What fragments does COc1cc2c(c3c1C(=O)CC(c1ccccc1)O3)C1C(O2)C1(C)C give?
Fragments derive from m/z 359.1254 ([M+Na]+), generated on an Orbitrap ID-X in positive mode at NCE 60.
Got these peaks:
| m/z | rel. int. | ion |
|---|---|---|
| 103.0539 | 999 | C8H7+ |
| 131.0487 | 647 | C9H7O+ |
| 163.0387 | 476 | C9H7O3+ |
